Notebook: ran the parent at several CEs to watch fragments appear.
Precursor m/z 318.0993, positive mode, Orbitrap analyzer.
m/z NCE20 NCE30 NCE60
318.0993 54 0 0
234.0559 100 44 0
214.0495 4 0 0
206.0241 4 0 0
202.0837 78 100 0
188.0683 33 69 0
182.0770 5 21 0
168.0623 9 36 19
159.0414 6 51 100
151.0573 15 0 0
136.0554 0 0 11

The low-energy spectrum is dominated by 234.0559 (C10H11F3NS+), the high-energy spectrum by 159.0414 (C8H6F3+).
- Adduct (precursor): [M+H]+
- Key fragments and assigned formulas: 234.0559 C10H11F3NS+, 202.0837 C10H11F3N+, 188.0683 C9H9F3N+, 182.0770 C10H10F2N+, 168.0623 C9H8F2N+, 159.0414 C8H6F3+, 151.0573 C9H11S+, 136.0554 C8H7FN+
- Assigned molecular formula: C12H14F3N5S
- Structure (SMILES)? Cn1nnnc1SCCNCc1ccccc1C(F)(F)F
